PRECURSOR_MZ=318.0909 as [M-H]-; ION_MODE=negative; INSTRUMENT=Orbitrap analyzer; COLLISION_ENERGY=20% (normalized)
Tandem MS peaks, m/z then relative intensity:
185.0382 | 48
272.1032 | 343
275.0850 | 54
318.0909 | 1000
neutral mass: 319.0991
formula: C15H17N3O3S
groups: amide; imide; urea; thioether; benzene ring
smiles: O=C1N(CC(=O)NCc2ccccc2)C(=O)NC12CCSC2
